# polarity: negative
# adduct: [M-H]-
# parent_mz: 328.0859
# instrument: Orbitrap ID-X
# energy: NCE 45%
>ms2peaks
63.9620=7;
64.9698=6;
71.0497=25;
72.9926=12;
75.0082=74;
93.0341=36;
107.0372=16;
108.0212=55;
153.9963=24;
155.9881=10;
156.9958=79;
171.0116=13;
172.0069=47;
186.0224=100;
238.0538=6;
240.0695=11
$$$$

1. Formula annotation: C14H19NO6S
2. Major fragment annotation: 186.0224 C7H8NO3S-, 156.9958 C6H5O3S-, 75.0082 C2H3O3-
3. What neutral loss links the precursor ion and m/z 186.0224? C7H10O3
4. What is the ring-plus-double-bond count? 6
5. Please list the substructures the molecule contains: carboxylic acid, methoxy, sulfonamide, benzene ring, piperidine
6. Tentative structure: COc1ccccc1S(=O)(=O)N1CCC(OCC(=O)O)CC1
